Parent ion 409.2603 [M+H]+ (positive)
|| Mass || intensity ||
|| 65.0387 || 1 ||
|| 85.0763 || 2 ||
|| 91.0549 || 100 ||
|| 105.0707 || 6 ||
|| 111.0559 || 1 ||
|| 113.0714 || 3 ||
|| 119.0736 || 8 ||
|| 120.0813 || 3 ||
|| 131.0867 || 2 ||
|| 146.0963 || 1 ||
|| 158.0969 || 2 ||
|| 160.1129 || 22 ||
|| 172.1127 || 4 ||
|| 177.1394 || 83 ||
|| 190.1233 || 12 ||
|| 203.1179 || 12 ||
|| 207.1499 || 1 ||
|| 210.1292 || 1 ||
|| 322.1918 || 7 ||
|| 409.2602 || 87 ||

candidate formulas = C16H34ClFN8O (+0.5 ppm), C24H32N4O2 (+1.2 ppm), C16H33F5N4O2 (+1.6 ppm); 46 CHNOPSFCl formulas within 10 ppm
formula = C24H32N4O2
diagnostic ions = 91.0549 = benzyl/tropylium
rdbe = 11
groups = alcohol, tertiary amine, urea, benzene ring, pyrrolidine
smiles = O=C(NCc1ccc(CN2CCC(O)C2)cc1)NC1CCN(Cc2ccccc2)C1
instrument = Bruker timsTOF Pro 2
collision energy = stepped 20/40/60 eV
ccs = 199.9
